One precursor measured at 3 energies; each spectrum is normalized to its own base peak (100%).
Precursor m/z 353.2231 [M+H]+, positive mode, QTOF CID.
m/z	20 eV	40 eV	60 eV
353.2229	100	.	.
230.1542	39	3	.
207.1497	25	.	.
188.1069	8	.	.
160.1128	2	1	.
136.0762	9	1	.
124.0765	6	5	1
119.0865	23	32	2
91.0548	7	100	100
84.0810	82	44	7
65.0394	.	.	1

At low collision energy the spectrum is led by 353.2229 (C22H29N2O2+); at high energy, 91.0548 (C7H7+) takes over.
Q: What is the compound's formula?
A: C22H28N2O2
Q: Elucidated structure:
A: CCC(C(=O)N1CCC(Nc2cccc(OC)c2)CC1)c1ccccc1
Q: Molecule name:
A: 1-{4-[(3-methoxyphenyl)amino]piperidin-1-yl}-2-phenylbutan-1-one
